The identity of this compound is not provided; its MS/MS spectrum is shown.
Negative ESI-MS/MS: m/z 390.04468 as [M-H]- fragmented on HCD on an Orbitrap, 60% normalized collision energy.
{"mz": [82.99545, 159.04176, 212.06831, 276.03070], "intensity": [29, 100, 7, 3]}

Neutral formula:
C16H16F3NO3S2
Top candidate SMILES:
O=S(=O)(NC1(c2cccs2)CCOCC1)c1ccc(C(F)(F)F)cc1
